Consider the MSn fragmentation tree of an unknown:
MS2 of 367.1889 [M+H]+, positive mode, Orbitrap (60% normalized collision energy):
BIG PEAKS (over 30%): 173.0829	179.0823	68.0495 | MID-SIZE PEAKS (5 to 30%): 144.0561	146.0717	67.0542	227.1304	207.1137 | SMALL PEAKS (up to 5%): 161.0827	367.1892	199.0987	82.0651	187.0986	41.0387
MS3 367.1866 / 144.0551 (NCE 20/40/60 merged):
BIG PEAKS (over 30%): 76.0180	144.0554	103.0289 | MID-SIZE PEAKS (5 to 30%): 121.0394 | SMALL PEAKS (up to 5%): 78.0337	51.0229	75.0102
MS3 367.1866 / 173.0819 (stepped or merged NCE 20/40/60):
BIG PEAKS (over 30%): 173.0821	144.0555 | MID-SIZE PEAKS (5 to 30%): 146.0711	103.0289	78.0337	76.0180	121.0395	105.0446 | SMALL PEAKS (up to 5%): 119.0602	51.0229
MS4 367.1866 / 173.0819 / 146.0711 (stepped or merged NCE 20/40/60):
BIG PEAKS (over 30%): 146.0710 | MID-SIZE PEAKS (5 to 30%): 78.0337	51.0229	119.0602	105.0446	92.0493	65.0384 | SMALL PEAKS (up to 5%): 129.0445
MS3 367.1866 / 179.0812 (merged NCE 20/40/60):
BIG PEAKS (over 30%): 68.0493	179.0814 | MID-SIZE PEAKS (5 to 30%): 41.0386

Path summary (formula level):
C19H23N6O2+, minus C11H17N3O2 gives C8H6N3+
C19H23N6O2+, minus C10H14N2O2 gives C9H9N4+, minus CHN gives C8H8N3+
C19H23N6O2+, minus C10H12N4 gives C9H11N2O2+
Molecular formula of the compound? C19H22N6O2
Any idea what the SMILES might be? Cc1nc(N2CCC(N3CC(=O)N(C4CC4)C3=O)CC2)c2ccncc2n1
